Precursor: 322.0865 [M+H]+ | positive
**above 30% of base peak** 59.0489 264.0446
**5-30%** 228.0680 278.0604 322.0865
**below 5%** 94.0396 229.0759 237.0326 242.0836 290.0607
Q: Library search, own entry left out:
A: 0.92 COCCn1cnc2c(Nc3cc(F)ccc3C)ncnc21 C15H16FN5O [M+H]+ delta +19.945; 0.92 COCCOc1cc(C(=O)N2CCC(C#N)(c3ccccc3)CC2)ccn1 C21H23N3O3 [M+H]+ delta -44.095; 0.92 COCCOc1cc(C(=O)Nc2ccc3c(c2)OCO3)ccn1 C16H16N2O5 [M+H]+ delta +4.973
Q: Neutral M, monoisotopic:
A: 321.0793
Q: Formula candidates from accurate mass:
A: C14H13ClFN5O (-0.1 ppm), C11H16FN3O5S (-0.8 ppm), C11H13F6NO3 (-2.3 ppm); 37 CHNOPSFCl formulas within 5 ppm
Q: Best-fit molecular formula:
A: C14H13ClFN5O
Q: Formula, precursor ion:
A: C14H14ClFN5O+
Q: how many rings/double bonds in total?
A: 10
Q: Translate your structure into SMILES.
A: c1(F)cc(Nc2ncnc3c2ncn3CCOC)ccc1Cl
Q: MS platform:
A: Orbitrap ID-X
Q: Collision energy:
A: NCE 45
